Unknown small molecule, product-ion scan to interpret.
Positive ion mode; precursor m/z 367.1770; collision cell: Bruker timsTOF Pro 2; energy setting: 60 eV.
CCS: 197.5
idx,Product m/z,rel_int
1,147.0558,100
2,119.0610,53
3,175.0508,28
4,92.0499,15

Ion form [M+H]+; neutral M computed as 367.1770 - 1.0073 = 366.1697.
Filtering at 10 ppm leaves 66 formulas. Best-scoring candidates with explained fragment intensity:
C13H22N10OS -0.4 ppm, 100%
C20H22N4O3 +1.5 ppm, 100%
C17H23FN4O4 -1.7 ppm, 100%
C18H27N2O4P -3.1 ppm, 100%
C19H27ClN2O3 -3.5 ppm, 100%
Tied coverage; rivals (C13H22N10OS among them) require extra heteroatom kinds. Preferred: C20H22N4O3, +1.5 ppm, RDBE 12.
Consistent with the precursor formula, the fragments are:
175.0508 C9H7N2O2+, loss of C11H16N2O
147.0558 C8H7N2O+, loss of C12H16N2O2
119.0610 C7H7N2+, loss of C13H16N2O3
92.0499 C6H6N+, loss of C14H17N3O3
Structure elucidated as c1ccc(OC)cc1N1CCN(C(=O)c2ccc3[nH]c(=O)n(C)c3c2)CC1; its formula is C20H22N4O3.
